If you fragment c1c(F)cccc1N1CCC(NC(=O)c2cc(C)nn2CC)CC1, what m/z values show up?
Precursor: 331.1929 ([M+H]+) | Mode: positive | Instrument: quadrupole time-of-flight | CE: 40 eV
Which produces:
109.040 79 C5H5N2O+
111.092 5 C6H11N2+
122.040 11 C7H5FN+
124.056 20 C7H7FN+
136.056 7 C8H7FN+
137.071 100 C7H9N2O+
148.056 2 C9H7FN+
150.072 26 C9H9FN+
163.079 4 C10H10FN+
176.087 7 C11H11FN+
178.103 90 C11H13FN+
Collision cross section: 181.2
